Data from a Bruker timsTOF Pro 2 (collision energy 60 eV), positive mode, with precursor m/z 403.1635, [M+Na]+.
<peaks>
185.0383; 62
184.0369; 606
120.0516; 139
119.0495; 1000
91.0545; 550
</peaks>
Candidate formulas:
C23H20N6 (-1.8 ppm), C22H24N2O4 (+1.8 ppm), C10H27F3N8S2 (-2.5 ppm), C12H25FN8O3S (-3.0 ppm), C15H29N2O7P (+8.0 ppm); 84 CHNOPSFCl formulas within 10 ppm
Which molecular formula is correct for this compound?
C22H24N2O4
Diagnostic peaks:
91.0545 = benzyl/tropylium
Inferred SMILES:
O=C(OCc1cccc(C(=O)N2CCCCC2)c1)c1cc2c([nH]c1=O)CCC2
